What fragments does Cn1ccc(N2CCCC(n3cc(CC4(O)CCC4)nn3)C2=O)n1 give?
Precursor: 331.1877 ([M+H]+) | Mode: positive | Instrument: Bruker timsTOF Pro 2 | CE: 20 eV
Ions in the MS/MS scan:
**Major** 331.1878 [C16H23N6O2+]	313.1774 [C16H21N6O+]	150.1027 [C8H12N3+]
**Moderate** 285.1709	195.1242 [C9H15N4O+]	179.1053	178.0987 [C9H12N3O+]	177.1135 [C9H13N4+]	110.0717 [C5H8N3+]
**Minor** 267.1605	233.1401 [C12H17N4O+]	162.1280	160.1122	136.0870 [C7H10N3+]
Collision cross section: 184.6
